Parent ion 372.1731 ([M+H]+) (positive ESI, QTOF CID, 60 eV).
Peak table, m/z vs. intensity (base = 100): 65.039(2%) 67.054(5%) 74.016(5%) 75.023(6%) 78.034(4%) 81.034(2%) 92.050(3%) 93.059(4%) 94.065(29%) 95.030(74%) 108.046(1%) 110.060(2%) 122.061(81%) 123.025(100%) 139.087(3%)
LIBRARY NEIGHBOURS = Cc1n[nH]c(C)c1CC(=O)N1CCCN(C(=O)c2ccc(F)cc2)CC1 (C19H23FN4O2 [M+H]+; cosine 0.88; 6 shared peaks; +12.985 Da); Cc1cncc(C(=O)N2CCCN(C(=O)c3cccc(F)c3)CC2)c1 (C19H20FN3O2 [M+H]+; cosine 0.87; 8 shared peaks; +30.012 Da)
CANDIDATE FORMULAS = C13H22FN9OS (+1.7 ppm), C20H22FN3O3 (+3.5 ppm), C16H31Cl2NO4 (+7.6 ppm); 70 CHNOPSFCl formulas within 10 ppm
FORMULA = C20H22FN3O3
FRAGMENTS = 123.025 C7H4FO+; 95.030 C6H4F+; 94.065 C6H8N+
SMILES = COc1ccc(CNC(=O)C2CCN(C(=O)c3ccc(F)cc3)CC2)cn1
